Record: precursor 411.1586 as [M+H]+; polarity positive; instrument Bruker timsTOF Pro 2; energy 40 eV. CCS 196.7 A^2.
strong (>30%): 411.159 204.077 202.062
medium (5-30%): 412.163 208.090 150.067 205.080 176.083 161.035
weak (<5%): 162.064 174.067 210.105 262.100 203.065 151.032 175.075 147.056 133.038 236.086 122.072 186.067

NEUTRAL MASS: 410.1510
PRECURSOR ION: C22H24ClN4O2+
FRAGMENTS: 208.090 C12H15ClN+, 204.077 C10H10N3O2+, 176.083 C9H10N3O+
FORMULA: C22H23ClN4O2
RDBE: 13
SMILES: N1(C(=O)c2ccc(=O)n(-c3cnn(C)c3)c2)CCC(C)(c2cccc(Cl)c2)CC1
